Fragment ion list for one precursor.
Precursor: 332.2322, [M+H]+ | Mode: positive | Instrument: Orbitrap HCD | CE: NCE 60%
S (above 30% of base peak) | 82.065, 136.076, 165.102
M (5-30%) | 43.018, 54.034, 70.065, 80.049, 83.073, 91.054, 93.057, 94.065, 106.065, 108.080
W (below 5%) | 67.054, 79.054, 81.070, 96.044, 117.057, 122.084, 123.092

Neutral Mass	331.2260
Fragments	165.102 C9H13N2O+; 136.076 C8H10NO+; 94.065 C6H8N+; 93.057 C6H7N+; 83.073 C5H9N+; 82.065 C5H8N+; 70.065 C4H8N+; 43.018 C2H3O+
Diagnostic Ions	70.065 = pyrrolinium (proline/pyrrolidine immonium)
Formula	C19H29N3O2
Groups	amide, tertiary amine, piperidine, pyrrolidine
Smiles	Cc1cc(C2CCCN2CC(=O)N2CCCC3CCCCC32)no1
